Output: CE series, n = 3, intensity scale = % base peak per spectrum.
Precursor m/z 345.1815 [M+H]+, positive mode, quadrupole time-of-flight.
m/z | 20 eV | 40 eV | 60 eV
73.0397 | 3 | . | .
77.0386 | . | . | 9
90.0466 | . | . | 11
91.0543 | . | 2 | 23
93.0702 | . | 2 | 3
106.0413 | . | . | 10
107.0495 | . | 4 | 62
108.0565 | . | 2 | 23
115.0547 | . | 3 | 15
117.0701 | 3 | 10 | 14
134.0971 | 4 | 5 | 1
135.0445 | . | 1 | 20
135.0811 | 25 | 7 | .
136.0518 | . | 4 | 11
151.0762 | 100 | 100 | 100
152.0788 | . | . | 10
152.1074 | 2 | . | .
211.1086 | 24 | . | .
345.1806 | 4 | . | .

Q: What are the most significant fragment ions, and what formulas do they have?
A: 211.1086 C10H15N2O3+, 151.0762 C9H11O2+, 136.0518 C8H8O2+, 135.0811 C9H11O+, 135.0445 C8H7O2+, 117.0701 C9H9+, 115.0547 C9H7+, 107.0495 C7H7O+
Q: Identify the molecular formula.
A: C19H24N2O4
Q: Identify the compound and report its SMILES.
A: COc1ccc(CNC(=O)NC(C)(CO)c2ccccc2)cc1OC
